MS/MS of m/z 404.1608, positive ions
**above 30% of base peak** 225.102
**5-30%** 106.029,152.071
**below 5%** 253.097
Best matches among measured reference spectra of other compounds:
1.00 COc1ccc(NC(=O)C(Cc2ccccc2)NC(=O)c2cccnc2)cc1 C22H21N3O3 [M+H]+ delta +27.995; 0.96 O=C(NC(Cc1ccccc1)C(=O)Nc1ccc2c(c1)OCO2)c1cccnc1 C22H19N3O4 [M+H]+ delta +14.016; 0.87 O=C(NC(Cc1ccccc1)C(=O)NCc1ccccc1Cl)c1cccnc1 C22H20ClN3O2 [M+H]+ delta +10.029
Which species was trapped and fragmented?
[M+H]+
Formula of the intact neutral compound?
C23H21N3O4
Total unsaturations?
15
Does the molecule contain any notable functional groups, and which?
amide, benzene ring, pyridine
Proposed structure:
O=C(NC(Cc1ccccc1)C(=O)Nc1ccc2c(c1)OCCO2)c1cccnc1
MS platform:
Orbitrap ID-X
Collision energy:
NCE 30
